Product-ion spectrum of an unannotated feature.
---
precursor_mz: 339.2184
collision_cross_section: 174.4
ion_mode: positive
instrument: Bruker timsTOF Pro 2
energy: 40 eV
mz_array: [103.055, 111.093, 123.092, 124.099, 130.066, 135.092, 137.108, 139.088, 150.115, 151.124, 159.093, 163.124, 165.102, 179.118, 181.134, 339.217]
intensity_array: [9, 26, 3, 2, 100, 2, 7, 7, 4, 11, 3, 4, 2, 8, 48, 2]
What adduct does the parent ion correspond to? [M+H]+. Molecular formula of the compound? C20H26N4O. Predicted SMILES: Cc1nn(C)c(C)c1C1OCCC1CNC(C)c1ccc(C#N)cc1.
